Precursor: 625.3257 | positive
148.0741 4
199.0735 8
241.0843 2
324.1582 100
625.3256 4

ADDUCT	[2M+Na]+
NEUTRAL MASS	301.1678
FORMULA	C18H23NO3
RDBE	8
SMILES	O=C(O)CC1CCCCN1C(=O)Cc1ccc2c(c1)CCC2
INSTRUMENT	Bruker timsTOF Pro 2
COLLISION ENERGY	stepped 20/40/60 eV
CCS	230.2
